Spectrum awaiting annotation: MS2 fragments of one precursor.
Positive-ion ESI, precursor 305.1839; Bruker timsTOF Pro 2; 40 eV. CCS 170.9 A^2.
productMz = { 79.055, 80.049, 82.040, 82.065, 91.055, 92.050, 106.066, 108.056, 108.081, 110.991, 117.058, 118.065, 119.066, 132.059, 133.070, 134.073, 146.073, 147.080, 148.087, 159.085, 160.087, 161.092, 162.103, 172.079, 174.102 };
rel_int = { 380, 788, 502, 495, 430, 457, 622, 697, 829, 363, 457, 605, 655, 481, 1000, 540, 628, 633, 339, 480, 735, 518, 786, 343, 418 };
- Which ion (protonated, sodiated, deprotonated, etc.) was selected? [M+H]+
- What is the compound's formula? C13H20N8O
- Structure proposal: COCc1n[nH]c(C2CN(c3nnnn3C)CC2C2CC2)n1
